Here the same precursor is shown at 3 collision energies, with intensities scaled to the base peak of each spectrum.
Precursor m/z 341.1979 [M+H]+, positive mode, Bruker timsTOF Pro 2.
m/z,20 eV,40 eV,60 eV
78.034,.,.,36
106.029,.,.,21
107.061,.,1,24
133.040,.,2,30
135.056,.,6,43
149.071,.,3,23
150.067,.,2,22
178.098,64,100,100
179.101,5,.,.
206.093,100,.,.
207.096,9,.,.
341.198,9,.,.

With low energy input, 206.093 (C10H12N3O2+) is the prominent product ion; with high energy input, 178.098 (C9H12N3O+) is.
Annotated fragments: 206.093 C10H12N3O2+, 178.098 C9H12N3O+, 150.067 C7H8N3O+, 149.071 C8H9N2O+, 135.056 C7H7N2O+, 133.040 C7H5N2O+, 107.061 C6H7N2+, 106.029 C6H4NO+. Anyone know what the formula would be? C19H24N4O2. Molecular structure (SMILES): CCNC(=O)c1ccc(NCC(=O)Nc2c(C)cc(C)cc2C)nc1. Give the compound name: N-ethyl-6-({[(2,4,6-trimethylphenyl)carbamoyl]methyl}amino)pyridine-3-carboxamide.
